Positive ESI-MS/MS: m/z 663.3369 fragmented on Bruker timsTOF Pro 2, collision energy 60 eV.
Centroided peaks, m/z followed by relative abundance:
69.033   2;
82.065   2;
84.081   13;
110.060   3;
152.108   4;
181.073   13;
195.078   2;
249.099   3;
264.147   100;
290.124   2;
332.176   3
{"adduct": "[2M+H]+", "formula": "C16H21N5O3", "fragments": "264.147 C12H18N5O2+, 181.073 C7H9N4O2+, 152.108 C9H14NO+, 110.060 C6H8NO+, 84.081 C5H10N+", "smiles": "Cn1c(NC2CCN(C(=O)C3CC3)CC2)c(C#N)c(=O)n(C)c1=O"}
